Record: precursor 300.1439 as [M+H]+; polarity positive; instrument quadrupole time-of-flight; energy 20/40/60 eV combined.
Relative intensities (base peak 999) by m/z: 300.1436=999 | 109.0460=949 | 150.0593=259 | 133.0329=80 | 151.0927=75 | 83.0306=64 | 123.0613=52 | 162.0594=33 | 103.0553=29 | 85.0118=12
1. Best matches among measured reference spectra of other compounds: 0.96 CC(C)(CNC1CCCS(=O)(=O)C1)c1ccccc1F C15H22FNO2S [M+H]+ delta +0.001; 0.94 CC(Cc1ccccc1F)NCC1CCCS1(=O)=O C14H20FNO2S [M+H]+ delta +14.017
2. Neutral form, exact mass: 299.1355
3. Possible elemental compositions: C15H22FNO2S (+3.7 ppm), C15H25NOS2 (-3.8 ppm), C18H21NOS (+7.5 ppm); 24 CHNOPSFCl formulas within 10 ppm
4. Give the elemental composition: C15H22FNO2S
5. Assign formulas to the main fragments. 150.0593 C5H12NO2S+; 133.0329 C5H9O2S+; 109.0460 C7H6F+
6. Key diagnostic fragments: 109.0460 = fluorobenzyl
7. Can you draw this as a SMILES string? CC(C)(CNC1CCCS(=O)(=O)C1)c1cccc(F)c1
